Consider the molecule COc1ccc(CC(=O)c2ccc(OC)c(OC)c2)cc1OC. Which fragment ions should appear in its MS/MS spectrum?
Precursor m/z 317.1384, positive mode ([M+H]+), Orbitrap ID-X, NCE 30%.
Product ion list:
mz,intensity
151.0752,100
165.0545,29
179.0702,28
